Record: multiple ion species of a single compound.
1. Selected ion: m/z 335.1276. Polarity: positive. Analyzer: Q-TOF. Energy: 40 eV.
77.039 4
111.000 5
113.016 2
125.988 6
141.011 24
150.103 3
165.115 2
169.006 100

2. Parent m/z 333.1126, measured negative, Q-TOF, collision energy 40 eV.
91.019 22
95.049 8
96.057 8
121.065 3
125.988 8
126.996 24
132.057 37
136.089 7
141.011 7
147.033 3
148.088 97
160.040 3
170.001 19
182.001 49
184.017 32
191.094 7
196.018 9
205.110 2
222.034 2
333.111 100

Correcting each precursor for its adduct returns 334.1203 from 335.1276 as [M+H]+; 334.1199 from 333.1126 as [M-H]-.
1. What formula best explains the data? C16H19ClN4O2
2. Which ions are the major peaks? from the [M-H]- precursor, 184.017 C8H7ClNO2-; 182.001 C8H5ClNO2-; 148.088 C8H10N3-; 132.057 C7H6N3-; 126.996 C6H4ClO-
3. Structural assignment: COc1cc(C(=O)N2CCCCC2c2n[nH]c(C)n2)ccc1Cl
4. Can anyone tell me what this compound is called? 1-(4-chloro-3-methoxybenzoyl)-2-(5-methyl-1H-1,2,4-triazol-3-yl)piperidine
